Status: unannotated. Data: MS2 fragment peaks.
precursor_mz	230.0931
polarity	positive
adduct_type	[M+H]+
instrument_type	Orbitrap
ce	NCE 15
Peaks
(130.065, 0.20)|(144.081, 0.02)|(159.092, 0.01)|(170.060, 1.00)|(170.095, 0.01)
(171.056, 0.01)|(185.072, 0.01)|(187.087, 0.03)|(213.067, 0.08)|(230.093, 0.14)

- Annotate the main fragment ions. 213.067 C12H9N2O2+; 170.060 C11H8NO+; 130.065 C9H8N+
- Hallmark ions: 130.065 = indolylmethyl (quinolinium)
- Deduce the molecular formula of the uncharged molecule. C12H11N3O2
- How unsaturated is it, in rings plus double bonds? 9
- In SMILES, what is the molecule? NC1=NC(=O)C(Cc2c[nH]c3ccccc23)O1
- Which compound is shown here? (5R)-2-imino-5-(1H-indol-3-ylmethyl)-5H-1,3-oxazol-4-ol
- List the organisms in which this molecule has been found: Streptomyces griseus
